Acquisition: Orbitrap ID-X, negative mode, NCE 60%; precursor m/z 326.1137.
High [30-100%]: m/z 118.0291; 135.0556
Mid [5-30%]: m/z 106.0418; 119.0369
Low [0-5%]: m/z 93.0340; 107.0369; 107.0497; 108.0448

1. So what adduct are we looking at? [M-H]-
2. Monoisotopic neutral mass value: 327.1219
3. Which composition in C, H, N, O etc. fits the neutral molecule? C17H17N3O4
4. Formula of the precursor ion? C17H16N3O4-
5. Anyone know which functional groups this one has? carboxylic acid, urea, benzene ring
6. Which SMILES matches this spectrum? Cc1ccc(NC(=O)NN=Cc2ccc(OCC(=O)O)cc2)cc1
7. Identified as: {4-[(E)-{2-[(4-methylphenyl)carbamoyl]hydrazinylidene}methyl]phenoxy}acetic acid
